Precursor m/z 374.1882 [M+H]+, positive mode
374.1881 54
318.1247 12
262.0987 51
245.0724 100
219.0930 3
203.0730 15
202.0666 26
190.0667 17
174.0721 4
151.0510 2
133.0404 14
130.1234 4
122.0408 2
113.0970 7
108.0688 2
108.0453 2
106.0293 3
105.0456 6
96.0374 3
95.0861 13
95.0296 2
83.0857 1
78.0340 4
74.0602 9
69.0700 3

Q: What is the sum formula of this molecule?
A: C20H24FN3O3
Q: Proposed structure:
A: CC1(C)CC(NC(=O)NCc2ccc(Oc3ccc(F)cc3)nc2)CCO1
Q: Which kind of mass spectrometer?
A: Bruker timsTOF Pro 2
Q: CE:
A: 20/40/60 eV combined
Q: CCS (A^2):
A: 202.3
